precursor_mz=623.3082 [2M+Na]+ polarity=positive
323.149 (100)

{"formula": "C16H20N4O2", "instrument": "Bruker timsTOF Pro 2", "collision_energy": "60 eV", "ccs": "238.2"}
